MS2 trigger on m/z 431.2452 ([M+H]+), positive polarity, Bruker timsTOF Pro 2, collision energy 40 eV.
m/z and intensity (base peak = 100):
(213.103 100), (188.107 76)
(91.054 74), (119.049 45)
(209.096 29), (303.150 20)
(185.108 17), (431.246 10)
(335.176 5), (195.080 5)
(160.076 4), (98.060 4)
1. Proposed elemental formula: C26H30N4O2
2. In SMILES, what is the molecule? Cc1cc(C)n(Cc2cccc(C(=O)N3CC4OCCN(Cc5ccccc5)C4C3)c2)n1
